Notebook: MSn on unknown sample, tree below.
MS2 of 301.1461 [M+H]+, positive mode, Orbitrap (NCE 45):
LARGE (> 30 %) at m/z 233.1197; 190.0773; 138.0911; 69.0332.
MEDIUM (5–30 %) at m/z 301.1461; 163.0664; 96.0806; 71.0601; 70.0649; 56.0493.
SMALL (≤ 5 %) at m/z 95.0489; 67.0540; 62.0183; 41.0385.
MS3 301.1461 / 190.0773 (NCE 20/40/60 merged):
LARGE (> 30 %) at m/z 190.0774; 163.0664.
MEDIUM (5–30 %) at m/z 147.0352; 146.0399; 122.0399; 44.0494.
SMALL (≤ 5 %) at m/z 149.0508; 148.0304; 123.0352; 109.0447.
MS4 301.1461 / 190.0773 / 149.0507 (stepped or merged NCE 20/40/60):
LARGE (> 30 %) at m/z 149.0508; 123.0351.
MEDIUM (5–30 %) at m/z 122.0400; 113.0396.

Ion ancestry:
C16H18FN4O+, minus C6H9NO gives C10H9FN3+, minus C2H3N gives C8H6FN2+
Molecular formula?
C16H17FN4O
Suggested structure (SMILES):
O=C(C1CC1)N1CCN(c2ncnc3ccc(F)cc23)CC1
